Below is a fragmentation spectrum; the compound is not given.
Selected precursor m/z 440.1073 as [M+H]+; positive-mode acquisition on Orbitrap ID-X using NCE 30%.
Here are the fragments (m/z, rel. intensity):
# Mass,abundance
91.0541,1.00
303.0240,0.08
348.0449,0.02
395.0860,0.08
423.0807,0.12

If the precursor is [M+H]+, then M = 440.1073 - 1.0073 = 439.1000 Da.
The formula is C21H22BrN5O (-1.7 ppm, RDBE 13).
Candidate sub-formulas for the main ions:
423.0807 C21H20BrN4O+, loss of ammonia (H3N)
395.0860 C20H20BrN4+, loss of formamide (or NH3 + CO) (CH3NO)
303.0240 C13H12BrN4+, loss of C8H11NO
91.0541 C7H7+, loss of C14H16BrN5O; benzyl/tropylium
Record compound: 1-[4-benzyl-5-(3-bromophenyl)-4H-1,2,4-triazol-3-yl]piperidine-4-carboxamide [C21H22BrN5O] NC(=O)C1CCN(c2nnc(-c3cccc(Br)c3)n2Cc2ccccc2)CC1
